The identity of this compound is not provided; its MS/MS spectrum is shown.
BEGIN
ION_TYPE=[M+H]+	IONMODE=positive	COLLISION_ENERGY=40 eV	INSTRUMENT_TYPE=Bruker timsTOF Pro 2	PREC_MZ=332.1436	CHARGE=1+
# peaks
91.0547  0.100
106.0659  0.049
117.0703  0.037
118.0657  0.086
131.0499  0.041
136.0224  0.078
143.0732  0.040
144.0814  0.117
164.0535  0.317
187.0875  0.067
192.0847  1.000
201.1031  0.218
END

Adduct [M+H]+ -> M = 332.1436 - 1.0073 = 331.1363 Da
55 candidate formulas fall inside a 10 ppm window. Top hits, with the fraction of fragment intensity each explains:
C14H22FN3O3S -0.8 ppm, 87%
C15H26NO3PS -2.3 ppm, 87%
C17H21N3O2S +2.6 ppm, 100%
C12H22ClN7S +5.2 ppm, 100%
C10H18FN9OS +7.3 ppm, 100%
Candidates C17H21N3O2S and C12H22ClN7S share identical fragment coverage; final call C17H21N3O2S (+2.6 ppm, RDBE 9).
Given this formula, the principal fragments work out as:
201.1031 C12H13N2O+, loss of C5H9NOS
192.0847 C11H14NS+, loss of C6H8N2O2
187.0875 C11H11N2O+, loss of C6H11NOS
164.0535 C9H10NS+, loss of C8H12N2O2
144.0814 C10H10N+, loss of C7H12N2O2S
131.0499 C9H7O+, loss of C8H15N3OS
118.0657 C8H8N+, loss of C9H14N2O2S
106.0659 C7H8N+, loss of C10H14N2O2S
91.0547 C7H7+, loss of C10H15N3O2S; benzyl/tropylium
Fragmentation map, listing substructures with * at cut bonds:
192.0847 *C(c1ccccc1)N1CCSCC1
91.0547 *C(*)c1ccccc1
Final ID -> Cc1cc(CNC(=O)C(c2ccccc2)N2CCSCC2)no1 | C17H21N3O2S
